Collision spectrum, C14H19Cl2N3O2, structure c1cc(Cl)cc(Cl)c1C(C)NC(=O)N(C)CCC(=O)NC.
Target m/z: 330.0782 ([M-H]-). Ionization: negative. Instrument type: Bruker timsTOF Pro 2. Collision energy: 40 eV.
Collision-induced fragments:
{262.1136, 4},
{153.0121, 5},
{152.0290, 4} (C8H7ClN-),
{145.0504, 2},
{144.9617, 41} (C6H3Cl2-),
{135.0436, 3},
{115.0867, 80} (C5H11N2O-),
{110.9994, 4} (C6H4Cl-),
{99.0563, 14} (C4H7N2O-),
{84.0456, 36} (C4H6NO-),
{72.0459, 100} (C3H6NO-)
Collision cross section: 177.3
